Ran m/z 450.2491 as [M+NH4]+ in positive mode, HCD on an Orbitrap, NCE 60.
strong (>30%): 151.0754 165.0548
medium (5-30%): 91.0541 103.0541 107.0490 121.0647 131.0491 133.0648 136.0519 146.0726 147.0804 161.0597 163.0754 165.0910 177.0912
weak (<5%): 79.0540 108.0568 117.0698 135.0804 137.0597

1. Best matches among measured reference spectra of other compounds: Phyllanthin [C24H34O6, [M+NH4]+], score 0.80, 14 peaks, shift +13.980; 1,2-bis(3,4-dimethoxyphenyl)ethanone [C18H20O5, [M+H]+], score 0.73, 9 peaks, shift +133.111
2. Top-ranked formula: C24H32O7
3. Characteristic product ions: 121.0647 = methoxybenzyl, 107.0490 = hydroxybenzyl, 91.0541 = benzyl/tropylium
4. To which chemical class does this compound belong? Dibenzylbutane lignans
5. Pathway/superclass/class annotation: Shikimates and Phenylpropanoids > Lignans
6. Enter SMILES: COCC(Cc1ccc(OC)c(OC)c1)C(COC)Cc1cc(OC)c2c(c1)OCO2
7. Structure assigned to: Niranthin
